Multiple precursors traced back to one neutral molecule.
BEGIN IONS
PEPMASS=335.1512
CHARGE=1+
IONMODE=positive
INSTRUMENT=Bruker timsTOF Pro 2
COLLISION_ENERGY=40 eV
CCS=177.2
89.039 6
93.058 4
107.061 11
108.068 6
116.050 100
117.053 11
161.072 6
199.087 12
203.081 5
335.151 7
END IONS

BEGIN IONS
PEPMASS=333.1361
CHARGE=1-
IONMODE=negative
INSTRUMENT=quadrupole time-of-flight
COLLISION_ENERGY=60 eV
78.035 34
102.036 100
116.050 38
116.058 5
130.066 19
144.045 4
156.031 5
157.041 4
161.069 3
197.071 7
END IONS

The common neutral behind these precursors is 334.1439 from 335.1512 as [M+H]+, 334.1434 from 333.1361 as [M-H]-.
FORMULA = C19H18N4O2
FRAGMENTS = from the [M+H]+ precursor, 199.087 C12H11N2O+; 116.050 C8H6N+; 108.068 C6H8N2+; 107.061 C6H7N2+; 89.039 C7H5+
SMILES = N#Cc1cccc(CN2C(=O)CCC2C(=O)NCc2ccncc2)c1
NAME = 1-[(3-cyanophenyl)methyl]-5-oxo-N-[(pyridin-4-yl)methyl]pyrrolidine-2-carboxamide
